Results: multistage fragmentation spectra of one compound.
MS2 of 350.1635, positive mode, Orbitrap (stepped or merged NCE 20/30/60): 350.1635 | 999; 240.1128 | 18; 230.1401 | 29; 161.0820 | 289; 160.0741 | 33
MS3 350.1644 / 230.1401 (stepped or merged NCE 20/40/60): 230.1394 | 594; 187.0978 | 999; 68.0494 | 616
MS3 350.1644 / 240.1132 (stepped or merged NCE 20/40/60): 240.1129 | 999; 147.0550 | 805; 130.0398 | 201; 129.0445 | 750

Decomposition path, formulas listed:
C16H24N5O2S+, minus C4H8O2S gives C12H16N5+
Q: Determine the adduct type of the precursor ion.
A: [M+H]+
Q: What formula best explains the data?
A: C16H23N5O2S
Q: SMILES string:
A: CCCCS(=O)(=O)N1CCN(c2ccc(-n3cccc3)nn2)CC1
